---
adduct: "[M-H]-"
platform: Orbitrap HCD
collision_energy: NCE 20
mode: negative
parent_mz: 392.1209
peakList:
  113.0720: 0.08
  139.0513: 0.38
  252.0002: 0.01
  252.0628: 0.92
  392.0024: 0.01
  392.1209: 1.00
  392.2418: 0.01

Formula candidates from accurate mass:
C19H21ClF5N (-0.2 ppm), C11H26Cl2FN7OS (+0.3 ppm), C17H23N5O2S2 (-2.9 ppm); 73 CHNOPSFCl formulas within 5 ppm
Which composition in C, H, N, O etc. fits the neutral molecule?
C17H23N5O2S2
Molecular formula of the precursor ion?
C17H22N5O2S2-
Can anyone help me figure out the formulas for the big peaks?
252.0628 C11H14N3S2-, 139.0513 C6H7N2O2-, 113.0720 C5H9N2O-
Class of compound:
Carboxylic acids and derivatives / Amino acids, peptides, and analogues
What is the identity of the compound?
A66
Tentative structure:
n1c(NC(=O)N2CCCC2C(N)=O)sc(-c2csc(C(C)(C)C)n2)c1C
